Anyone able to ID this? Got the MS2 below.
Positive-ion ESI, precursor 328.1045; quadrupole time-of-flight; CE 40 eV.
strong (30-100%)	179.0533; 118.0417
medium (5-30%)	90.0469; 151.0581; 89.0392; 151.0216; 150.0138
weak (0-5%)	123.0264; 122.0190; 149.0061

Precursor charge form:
[M+H]+
What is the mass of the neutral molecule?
327.0963
Calculated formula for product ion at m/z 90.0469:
C7H6+
Elemental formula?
C15H21NO3S2
Unsaturation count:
6
Q: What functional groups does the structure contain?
amide; thioether; benzene ring
What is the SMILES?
CCSCc1ccc(C(=O)N2CCCS(=O)(=O)CC2)cc1
